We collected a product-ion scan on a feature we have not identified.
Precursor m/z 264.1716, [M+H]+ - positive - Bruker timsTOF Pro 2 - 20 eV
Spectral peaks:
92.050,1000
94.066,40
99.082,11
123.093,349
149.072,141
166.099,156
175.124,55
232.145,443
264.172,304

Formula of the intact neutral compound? C14H21N3O2. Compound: 3-[(1R,2S)-2-(methoxymethyl)cyclobutyl]-1-methyl-1-[(pyridin-3-yl)methyl]urea. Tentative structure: COCC1CCC1NC(=O)N(C)Cc1cccnc1.
